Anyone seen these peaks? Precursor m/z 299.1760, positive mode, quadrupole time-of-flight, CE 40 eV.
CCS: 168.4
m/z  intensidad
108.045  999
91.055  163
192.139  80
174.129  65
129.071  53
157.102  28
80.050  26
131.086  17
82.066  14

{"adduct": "[M+H]+", "neutral_mass": "298.1681", "precursor_ion": "C18H23N2O2+", "formula": "C18H22N2O2", "rdbe": "9", "name": "[2-benzyl-1-(2-methyl-1H-pyrrole-3-carbonyl)pyrrolidin-2-yl]methanol", "smiles": "Cc1[nH]ccc1C(=O)N1CCCC1(CO)Cc1ccccc1"}
